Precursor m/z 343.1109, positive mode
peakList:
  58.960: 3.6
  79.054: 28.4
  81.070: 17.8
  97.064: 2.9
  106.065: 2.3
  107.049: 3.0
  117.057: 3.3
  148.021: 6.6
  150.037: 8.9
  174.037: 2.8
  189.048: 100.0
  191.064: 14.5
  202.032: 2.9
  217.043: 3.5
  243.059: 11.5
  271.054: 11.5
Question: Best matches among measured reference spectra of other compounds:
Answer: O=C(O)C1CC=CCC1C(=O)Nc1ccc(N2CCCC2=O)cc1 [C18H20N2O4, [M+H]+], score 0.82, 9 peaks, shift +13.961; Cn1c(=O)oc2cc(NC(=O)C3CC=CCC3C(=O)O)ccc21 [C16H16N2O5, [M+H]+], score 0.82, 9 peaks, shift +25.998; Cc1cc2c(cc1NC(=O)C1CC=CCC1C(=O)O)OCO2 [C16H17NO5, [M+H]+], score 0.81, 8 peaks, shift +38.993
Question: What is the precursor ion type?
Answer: [M+H]+
Question: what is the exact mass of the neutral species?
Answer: 342.1038
Question: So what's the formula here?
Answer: C18H18N2O3S
Question: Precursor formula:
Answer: C18H19N2O3S+
Question: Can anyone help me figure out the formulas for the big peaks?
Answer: 271.054 C14H11N2O2S+; 243.059 C13H11N2OS+; 217.043 C11H9N2OS+; 191.064 C10H11N2S+; 189.048 C10H9N2S+; 117.057 C8H7N+; 81.070 C6H9+; 79.054 C6H7+
Question: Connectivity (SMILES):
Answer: C1C=CCC(C(=O)O)C1C(=O)Nc1ccc(-c2csc(C)n2)cc1
Question: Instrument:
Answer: Orbitrap ID-X
Question: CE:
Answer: 60% (normalized)
